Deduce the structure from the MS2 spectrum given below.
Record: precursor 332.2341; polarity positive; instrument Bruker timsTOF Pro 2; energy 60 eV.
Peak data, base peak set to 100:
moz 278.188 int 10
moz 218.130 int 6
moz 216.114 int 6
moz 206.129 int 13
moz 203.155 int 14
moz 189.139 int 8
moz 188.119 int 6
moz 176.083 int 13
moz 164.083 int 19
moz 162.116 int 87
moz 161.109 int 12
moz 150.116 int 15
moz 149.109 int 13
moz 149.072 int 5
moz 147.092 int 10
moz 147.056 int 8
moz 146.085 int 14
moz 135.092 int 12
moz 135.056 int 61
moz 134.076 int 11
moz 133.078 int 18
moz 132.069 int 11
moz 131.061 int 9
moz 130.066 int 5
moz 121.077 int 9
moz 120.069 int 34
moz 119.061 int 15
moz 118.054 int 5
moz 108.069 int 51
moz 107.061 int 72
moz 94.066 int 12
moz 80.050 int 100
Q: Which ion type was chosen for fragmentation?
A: [M+H]+
Q: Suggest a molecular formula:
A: C19H29N3O2
Q: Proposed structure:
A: N1(C(=O)c2ccnc(N(C)CC3CC3)c2)CC(C)(C)C(O)C1(C)C
Q: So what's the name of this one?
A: 1-{2-[(cyclopropylmethyl)(methyl)amino]pyridine-4-carbonyl}-2,2,4,4-tetramethylpyrrolidin-3-ol
